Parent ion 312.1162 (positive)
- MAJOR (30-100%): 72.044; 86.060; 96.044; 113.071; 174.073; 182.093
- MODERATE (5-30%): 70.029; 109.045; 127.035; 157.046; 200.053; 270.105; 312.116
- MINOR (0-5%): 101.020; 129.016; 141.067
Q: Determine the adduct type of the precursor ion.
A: [M+H]+
Q: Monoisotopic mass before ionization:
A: 311.1081
Q: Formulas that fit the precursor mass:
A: C16H19ClFNO2 (+0.3 ppm), C15H19FNO3P (+0.9 ppm), C14H15F2N3O3 (+2.5 ppm), C19H18ClNO (+4.0 ppm), C11H22ClN3O3S (+6.1 ppm); 40 CHNOPSFCl formulas within 10 ppm
Q: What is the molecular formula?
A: C14H15F2N3O3
Q: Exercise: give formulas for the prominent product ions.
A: 270.105 C12H14F2N3O2+, 200.053 C9H8F2NO2+, 174.073 C8H10F2NO+, 113.071 C5H9N2O+, 109.045 C7H6F+, 96.044 C5H6NO+, 72.044 C3H6NO+, 70.029 C3H4NO+
Q: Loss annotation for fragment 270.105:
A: C2H2O
Q: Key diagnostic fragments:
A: 109.045 = fluorobenzyl
Q: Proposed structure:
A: Cc1noc(C)c1NC(=O)NCCOc1ccc(F)cc1F
Q: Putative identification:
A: 1-[2-(2,4-difluorophenoxy)ethyl]-3-(3,5-dimethyl-1,2-oxazol-4-yl)urea
Q: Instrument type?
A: Bruker timsTOF Pro 2
Q: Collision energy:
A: 20/40/60 eV combined
Q: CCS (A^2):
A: 169.8
